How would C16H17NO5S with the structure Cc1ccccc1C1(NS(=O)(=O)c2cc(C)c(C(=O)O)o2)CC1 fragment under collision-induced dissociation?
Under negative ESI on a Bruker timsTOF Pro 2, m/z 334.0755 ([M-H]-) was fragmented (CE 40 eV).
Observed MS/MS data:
[63.9631,15](O2S-) [69.0346,3](C4H5O-) [79.9571,27](O3S-) [94.0291,3] [95.0386,100]
[96.0467,38] [97.0294,4](C5H5O2-) [112.0408,4] [116.0522,2](C8H6N-) [158.9993,10](C5H5NO3S-)
[160.0073,2](C5H6NO3S-) [170.0976,8] [198.0918,18] [198.0992,3] [210.0915,3]
[211.1012,5]
